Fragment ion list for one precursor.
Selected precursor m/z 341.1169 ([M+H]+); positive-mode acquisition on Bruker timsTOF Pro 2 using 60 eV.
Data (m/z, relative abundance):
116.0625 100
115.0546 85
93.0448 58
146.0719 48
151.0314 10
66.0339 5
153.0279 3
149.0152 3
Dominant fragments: 146.0719 C8H8N3+, 116.0625 C9H8+, 115.0546 C9H7+. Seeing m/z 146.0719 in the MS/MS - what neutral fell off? C10H10ClNO. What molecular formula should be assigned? C18H17ClN4O. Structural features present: amide, benzene ring, pyridine, aryl chloride. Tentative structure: O=C(NCCc1nnc2ccccn12)C1(c2ccc(Cl)cc2)CC1.
